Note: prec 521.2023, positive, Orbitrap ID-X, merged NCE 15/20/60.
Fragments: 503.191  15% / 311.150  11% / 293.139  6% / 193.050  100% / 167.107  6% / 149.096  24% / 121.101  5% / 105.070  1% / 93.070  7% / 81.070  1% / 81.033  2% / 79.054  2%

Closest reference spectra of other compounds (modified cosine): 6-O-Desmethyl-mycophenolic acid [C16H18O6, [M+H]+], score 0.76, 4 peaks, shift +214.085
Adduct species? [M+H]+
Mass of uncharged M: 520.1945
Which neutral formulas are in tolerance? C26H32O11 (+1.1 ppm), C26H36Cl2F2O4 (-1.6 ppm), C14H32F4N6O8S (+2.3 ppm); 208 CHNOPSFCl formulas within 5 ppm
What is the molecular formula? C26H32O11
Annotate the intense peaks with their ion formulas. 503.191 C26H31O10+, 193.050 C10H9O4+, 149.096 C10H13O+
Which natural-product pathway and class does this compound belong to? Polyketides; Chromanes; Chromones
Enter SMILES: OC1C(Oc2cc(O)c3c(=O)cc(C)oc3c2)OC(COC(=O)C2=CCC(C(C)(C)O)CC2)C(O)C1O
Chemical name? cypellocarpin C
Most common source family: Myrtaceae
